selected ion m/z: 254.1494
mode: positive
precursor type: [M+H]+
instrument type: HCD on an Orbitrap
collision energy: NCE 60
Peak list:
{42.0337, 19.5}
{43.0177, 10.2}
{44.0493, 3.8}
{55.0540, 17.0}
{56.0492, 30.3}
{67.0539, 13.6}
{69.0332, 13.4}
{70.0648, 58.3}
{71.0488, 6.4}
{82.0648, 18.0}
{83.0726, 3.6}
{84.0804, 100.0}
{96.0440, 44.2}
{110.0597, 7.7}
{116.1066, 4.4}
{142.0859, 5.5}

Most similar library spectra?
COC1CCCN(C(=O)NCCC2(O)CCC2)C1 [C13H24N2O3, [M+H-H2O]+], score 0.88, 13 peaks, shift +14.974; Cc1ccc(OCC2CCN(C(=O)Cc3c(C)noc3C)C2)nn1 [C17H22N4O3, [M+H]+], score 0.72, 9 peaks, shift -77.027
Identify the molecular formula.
C12H19N3O3
Ion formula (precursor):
C12H20N3O3+
Top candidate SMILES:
COC1CCCN(C(=O)NCc2ncoc2C)C1
